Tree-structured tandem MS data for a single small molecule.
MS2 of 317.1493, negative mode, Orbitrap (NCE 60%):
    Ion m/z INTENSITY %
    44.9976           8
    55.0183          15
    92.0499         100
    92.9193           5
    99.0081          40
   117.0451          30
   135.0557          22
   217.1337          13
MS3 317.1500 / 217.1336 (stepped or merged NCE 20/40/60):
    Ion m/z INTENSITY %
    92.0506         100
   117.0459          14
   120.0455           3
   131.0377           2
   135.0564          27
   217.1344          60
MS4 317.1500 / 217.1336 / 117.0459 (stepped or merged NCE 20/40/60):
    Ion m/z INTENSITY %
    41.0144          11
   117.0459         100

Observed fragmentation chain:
C17H21N2O4-, minus C4H4O3 gives C13H17N2O-, minus C6H12O gives C7H5N2-
Adduct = [M-H]-
Formula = C17H22N2O4
Smiles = O=C(O)CCC(=O)Nc1ccccc1C(=O)N1CCCCCC1
